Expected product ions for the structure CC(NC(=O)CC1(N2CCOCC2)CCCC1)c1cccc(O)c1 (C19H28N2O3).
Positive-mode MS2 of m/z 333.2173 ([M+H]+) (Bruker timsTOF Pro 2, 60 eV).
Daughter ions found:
-----
  Mz:154.1231 | ab:100
  Mz:126.0919 | ab:3
  Mz:121.0654 | ab:23
  Mz:110.0970 | ab:6
  Mz:103.0548 | ab:17
  Mz:93.0709 | ab:10
  Mz:91.0549 | ab:11
  Mz:88.0766 | ab:8
  Mz:84.0820 | ab:5
  Mz:77.0394 | ab:17
  Mz:67.0552 | ab:2
-----
CCS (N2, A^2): 184.0
